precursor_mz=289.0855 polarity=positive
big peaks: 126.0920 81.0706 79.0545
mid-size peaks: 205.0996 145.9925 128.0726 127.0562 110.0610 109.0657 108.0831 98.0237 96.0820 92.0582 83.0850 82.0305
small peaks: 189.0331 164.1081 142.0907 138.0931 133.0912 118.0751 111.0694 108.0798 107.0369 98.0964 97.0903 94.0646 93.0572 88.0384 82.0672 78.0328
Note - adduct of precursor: [M+H]+. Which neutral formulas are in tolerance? C11H16N2O5S (+0.8 ppm), C7H15F2N4O4P (-5.8 ppm), C7H10ClFN10 (+6.9 ppm), C10H19F2O3PS (+7.5 ppm); 53 CHNOPSFCl formulas within 10 ppm. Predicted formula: C11H16N2O5S. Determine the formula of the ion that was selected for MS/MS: C11H17N2O5S+. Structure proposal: CC1CCC(C(=O)O)CN1S(=O)(=O)Cc1ccon1. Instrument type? Bruker timsTOF Pro 2. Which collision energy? 40 eV. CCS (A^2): 153.3.
